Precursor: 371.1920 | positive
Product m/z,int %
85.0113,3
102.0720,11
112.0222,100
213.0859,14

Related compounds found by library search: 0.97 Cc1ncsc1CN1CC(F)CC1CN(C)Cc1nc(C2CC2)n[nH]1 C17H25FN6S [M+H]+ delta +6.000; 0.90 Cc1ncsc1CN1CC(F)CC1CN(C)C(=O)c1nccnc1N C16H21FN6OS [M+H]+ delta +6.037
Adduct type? [M+H]+
Which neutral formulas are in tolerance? C18H31N2O2PS (+0.9 ppm), C17H27FN4O2S (+2.3 ppm), C15H31ClN2O6 (-6.3 ppm), C14H31FN4O2S2 (-6.8 ppm), C14H29Cl2FN6 (+8.8 ppm); 63 CHNOPSFCl formulas within 10 ppm
Determine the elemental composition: C17H27FN4O2S
Neutral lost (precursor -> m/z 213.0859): C7H14N2O2
What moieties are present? amide, tertiary amine, morpholine, pyrrolidine, thiazole
Identify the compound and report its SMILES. Cc1ncsc1CN1CC(F)CC1CN(C)CC(=O)N1CCOCC1
Instrument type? Bruker timsTOF Pro 2
Collision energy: 40 eV
CCS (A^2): 184.9
